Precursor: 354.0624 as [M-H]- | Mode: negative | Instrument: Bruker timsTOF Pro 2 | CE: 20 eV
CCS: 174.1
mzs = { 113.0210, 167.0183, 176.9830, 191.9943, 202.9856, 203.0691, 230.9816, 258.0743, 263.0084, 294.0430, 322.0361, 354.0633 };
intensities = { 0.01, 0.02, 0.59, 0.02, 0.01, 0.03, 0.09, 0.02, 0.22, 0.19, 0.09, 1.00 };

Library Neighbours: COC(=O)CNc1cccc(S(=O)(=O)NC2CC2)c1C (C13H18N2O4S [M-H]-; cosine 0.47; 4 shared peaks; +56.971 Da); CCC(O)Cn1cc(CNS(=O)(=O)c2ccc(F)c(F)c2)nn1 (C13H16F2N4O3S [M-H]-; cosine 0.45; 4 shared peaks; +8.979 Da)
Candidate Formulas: C16H15F2NO4S (+1.9 ppm), C14H18ClF3NO2P (-5.4 ppm), C14H9N7O5 (+8.9 ppm); 111 CHNOPSFCl formulas within 10 ppm
Formula: C16H15F2NO4S
Fragments: 294.0430 C14H10F2NO2S-; 263.0084 C9H7F2NO4S-; 176.9830 C6H3F2O2S-
Smiles: COC(=O)C(Cc1ccccc1)NS(=O)(=O)c1cc(F)cc(F)c1
Name: methyl (2S)-2-(3,5-difluorobenzenesulfonamido)-3-phenylpropanoate
